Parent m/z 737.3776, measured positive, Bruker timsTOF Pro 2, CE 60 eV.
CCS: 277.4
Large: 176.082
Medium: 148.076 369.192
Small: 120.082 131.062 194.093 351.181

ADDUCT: [2M+H]+
NEUTRAL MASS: 368.1848
FORMULA: C20H24N4O3
FRAGMENTS: 369.192 C20H25N4O3+; 176.082 C9H10N3O+; 148.076 C9H10NO+
RDBE: 11
SMILES: O=C(Nc1cccc(OCC2CCCO2)c1)c1ccc(N2CCCC2)nn1
